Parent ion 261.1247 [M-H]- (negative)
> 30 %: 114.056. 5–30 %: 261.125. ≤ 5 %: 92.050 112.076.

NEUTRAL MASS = 262.1317
FORMULA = C14H18N2O3
SMILES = C(CC(=O)N1CCCC1C(=O)O)Cc1ccccn1
INSTRUMENT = Bruker timsTOF Pro 2
COLLISION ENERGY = 20/40/60 eV combined
CCS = 161.2
